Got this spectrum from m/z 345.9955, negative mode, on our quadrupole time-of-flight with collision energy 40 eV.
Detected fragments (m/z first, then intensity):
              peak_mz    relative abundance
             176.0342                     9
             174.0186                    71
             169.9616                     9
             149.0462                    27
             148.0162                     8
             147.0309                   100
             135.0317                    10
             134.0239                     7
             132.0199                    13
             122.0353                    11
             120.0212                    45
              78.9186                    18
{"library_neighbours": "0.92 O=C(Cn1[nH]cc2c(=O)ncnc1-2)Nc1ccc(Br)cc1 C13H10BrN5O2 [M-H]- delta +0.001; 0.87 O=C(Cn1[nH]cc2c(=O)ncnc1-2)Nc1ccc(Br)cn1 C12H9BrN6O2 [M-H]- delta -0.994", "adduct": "[M-H]-", "formula": "C13H10BrN5O2", "fragments": "176.0342 C7H4N4O2-, 174.0186 C7H2N4O2-, 149.0462 C6H5N4O-, 147.0309 C6H3N4O-, 135.0317 C5H3N4O-, 132.0199 C6H2N3O-, 120.0212 C5H2N3O-, 78.9186 Br-", "diagnostic_ions": "78.9186 = bromide", "smiles": "O=C(Cn1[nH]cc2c(=O)ncnc1-2)Nc1cccc(Br)c1", "name": "N-(3-bromophenyl)-2-{4-oxo-1H,2H,4H-pyrazolo[3,4-d]pyrimidin-1-yl}acetamide"}
